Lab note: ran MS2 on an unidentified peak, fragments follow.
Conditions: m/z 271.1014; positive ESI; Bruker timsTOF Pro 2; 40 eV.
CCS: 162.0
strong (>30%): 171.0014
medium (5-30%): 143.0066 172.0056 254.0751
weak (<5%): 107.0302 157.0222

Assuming [M+H]+, what neutral mass results? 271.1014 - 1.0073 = 270.0941 Da.
Within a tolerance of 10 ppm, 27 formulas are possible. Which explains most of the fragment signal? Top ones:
C8H13F3N4O3 +0.6 ppm, 96%
C13H16ClFN2O +2.2 ppm, 96%
C11H12F2N4O2 +4.8 ppm, 96%
Coverage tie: C13H16ClFN2O and C8H13F3N4O3. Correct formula C13H16ClFN2O, mass error +2.2 ppm, RDBE 6.
Interpreting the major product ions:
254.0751 C13H14ClFNO+, loss of ammonia (H3N)
171.0014 C8H5ClFO+, loss of C5H12N2
143.0066 C7H5ClF+, loss of C6H12N2O
Verdict: 1-[1-(2-chloro-4-fluoro-5-methylbenzoyl)pyrrolidin-2-yl]methanamine, formula C13H16ClFN2O, SMILES Cc1cc(C(=O)N2CCCC2CN)c(Cl)cc1F.
